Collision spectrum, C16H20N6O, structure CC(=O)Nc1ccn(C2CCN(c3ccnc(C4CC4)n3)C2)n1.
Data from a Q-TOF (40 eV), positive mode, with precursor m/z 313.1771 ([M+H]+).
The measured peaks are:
92.050|4 = C6H6N+;
94.066|5;
119.061|5 = C7H7N2+;
121.076|9 = C7H9N2+;
161.107|2 = C10H13N2+;
171.092|2 = C11H11N2+;
188.119|100 = C11H14N3+;
313.178|2 = C16H21N6O+
